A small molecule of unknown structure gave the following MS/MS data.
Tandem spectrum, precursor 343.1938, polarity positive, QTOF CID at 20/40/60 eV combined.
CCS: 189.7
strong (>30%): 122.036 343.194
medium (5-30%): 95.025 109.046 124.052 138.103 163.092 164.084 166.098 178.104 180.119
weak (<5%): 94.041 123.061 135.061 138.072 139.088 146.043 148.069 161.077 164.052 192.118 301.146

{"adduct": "[M+H]+", "fragments": "180.119 C11H15FN+, 124.052 C5H6N3O+, 122.036 C5H4N3O+", "formula": "C19H23FN4O", "groups": "amide, aniline nitrogen, benzene ring, pyrrolidine, pyrazole, aryl fluoride", "smiles": "CC1CNc2c(C(=O)N3CC(c4ccc(F)cc4)CC3C)cnn2C1", "name": "4-(4-fluorophenyl)-2-methyl-1-{6-methyl-4H,5H,6H,7H-pyrazolo[1,5-a]pyrimidine-3-carbonyl}pyrrolidine"}
